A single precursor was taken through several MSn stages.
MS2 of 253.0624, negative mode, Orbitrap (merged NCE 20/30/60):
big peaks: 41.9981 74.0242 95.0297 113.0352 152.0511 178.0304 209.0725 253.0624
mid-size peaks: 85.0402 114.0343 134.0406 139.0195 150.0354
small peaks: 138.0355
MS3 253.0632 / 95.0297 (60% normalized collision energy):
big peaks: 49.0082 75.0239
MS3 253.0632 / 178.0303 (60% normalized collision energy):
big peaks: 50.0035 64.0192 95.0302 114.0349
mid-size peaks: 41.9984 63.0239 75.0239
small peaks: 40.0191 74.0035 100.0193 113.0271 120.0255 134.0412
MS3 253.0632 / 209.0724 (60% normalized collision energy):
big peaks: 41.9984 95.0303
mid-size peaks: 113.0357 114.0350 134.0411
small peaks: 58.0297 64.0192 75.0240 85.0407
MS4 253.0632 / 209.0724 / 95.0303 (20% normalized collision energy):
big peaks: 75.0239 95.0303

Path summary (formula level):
C11H10FN2O4-, minus C5H6N2O4 gives C6H4F-
C11H10FN2O4-, minus C2H5NO2 gives C9H5FNO2-
C11H10FN2O4-, minus CO2 gives C10H10FN2O2-, minus C4H6N2O2 gives C6H4F-
Q: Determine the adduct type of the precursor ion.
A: [M-H]-
Q: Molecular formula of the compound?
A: C11H11FN2O4
Q: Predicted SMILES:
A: O=C(O)CNC(=O)CNC(=O)c1ccc(F)cc1
